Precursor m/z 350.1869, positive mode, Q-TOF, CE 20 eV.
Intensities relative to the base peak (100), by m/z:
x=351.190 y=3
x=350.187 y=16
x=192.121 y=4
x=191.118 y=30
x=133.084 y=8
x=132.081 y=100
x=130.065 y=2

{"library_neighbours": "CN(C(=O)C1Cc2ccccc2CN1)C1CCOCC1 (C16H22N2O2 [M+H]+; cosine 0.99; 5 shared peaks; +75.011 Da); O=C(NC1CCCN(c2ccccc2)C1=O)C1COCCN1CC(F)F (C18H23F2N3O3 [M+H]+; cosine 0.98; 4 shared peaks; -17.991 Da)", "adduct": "[M+H]+", "formula": "C21H23N3O2", "precursor_ion": "C21H24N3O2+", "rdbe": "12", "smiles": "CC(=O)N1CCCc2cc(NC(=O)C3Cc4ccccc4CN3)ccc21"}
